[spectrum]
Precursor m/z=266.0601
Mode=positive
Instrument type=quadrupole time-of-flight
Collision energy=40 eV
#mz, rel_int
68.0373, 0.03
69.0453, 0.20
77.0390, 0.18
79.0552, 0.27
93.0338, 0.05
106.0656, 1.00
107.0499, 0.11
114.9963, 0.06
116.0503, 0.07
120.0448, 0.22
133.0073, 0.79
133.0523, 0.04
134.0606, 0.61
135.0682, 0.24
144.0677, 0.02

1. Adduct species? [M+H]+
2. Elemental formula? C11H11N3O3S
3. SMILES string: O=S(=O)(c1cn[nH]c1)N1CCOc2ccccc21
4. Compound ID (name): 4-(1H-pyrazole-4-sulfonyl)-3,4-dihydro-2H-1,4-benzoxazine
